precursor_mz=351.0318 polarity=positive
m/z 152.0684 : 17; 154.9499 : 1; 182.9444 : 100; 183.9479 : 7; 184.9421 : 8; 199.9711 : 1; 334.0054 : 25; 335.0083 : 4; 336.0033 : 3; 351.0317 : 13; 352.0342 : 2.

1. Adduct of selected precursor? [M+H]+
2. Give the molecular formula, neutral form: C13H14BrF3N2O
3. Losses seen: H3N (ammonia) to 334.0054
4. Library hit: 1-(3-bromobenzoyl)-6-(trifluoromethyl)piperidin-3-amine
5. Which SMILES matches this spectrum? NC1CCC(C(F)(F)F)N(C(=O)c2cccc(Br)c2)C1
6. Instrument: Bruker timsTOF Pro 2
7. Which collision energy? 20 eV
8. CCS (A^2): 168.7
